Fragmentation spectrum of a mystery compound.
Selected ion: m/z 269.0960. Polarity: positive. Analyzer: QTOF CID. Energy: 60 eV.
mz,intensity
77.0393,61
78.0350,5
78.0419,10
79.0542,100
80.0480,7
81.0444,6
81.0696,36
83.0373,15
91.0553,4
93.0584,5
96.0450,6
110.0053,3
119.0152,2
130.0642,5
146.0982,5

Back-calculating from [M+H]+, 269.0960 - 1.0073 yields a neutral mass of 268.0887 Da.
28 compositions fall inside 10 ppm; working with C12H16N2O3S (+2.1 ppm; RDBE 6).
Can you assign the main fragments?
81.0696 C6H9+, loss of C6H8N2O3S
81.0444 C4H5N2+, loss of C8H12O3S
79.0542 C6H7+, loss of C6H10N2O3S
Possible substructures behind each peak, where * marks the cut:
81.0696 *C1CC1C1CC1
79.0542 *C1CC1C1CC1
Best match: O=S1(=O)CCC(c2noc(C3CC3C3CC3)n2)C1 [C12H16N2O3S]
No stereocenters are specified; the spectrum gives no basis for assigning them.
